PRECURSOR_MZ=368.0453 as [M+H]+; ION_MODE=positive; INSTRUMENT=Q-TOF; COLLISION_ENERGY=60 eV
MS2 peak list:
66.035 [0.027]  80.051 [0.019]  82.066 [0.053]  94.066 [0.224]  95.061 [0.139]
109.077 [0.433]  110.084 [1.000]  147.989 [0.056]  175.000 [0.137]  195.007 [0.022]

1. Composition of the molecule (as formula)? C13H13ClF3N3O2S
2. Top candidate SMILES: Cc1nn(C)c(C)c1S(=O)(=O)Nc1ccc(Cl)cc1C(F)(F)F
